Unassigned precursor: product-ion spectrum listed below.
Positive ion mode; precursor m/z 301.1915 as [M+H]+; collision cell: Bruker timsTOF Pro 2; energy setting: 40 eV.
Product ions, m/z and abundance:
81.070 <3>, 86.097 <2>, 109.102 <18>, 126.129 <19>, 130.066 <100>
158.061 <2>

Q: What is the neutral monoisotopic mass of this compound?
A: 300.1838
Q: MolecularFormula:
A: C18H24N2O2
Q: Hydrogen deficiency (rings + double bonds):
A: 8
Q: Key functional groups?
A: amide; benzene ring; indole
Q: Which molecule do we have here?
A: 2-(1H-indol-3-yl)-N-(2,2,5,5-tetramethyloxolan-3-yl)acetamide
Q: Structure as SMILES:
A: c1[nH]c2ccccc2c1CC(=O)NC1CC(C)(C)OC1(C)C
